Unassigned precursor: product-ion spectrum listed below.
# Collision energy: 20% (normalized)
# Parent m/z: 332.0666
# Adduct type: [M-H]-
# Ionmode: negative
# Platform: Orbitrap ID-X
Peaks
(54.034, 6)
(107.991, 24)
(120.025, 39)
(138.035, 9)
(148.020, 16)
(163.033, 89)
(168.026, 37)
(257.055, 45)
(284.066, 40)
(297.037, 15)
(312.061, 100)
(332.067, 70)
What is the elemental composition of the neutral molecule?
C16H13F2N3OS
SMILES:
Cn1nc(-c2cccs2)cc1C(=O)NCc1ccc(F)cc1F
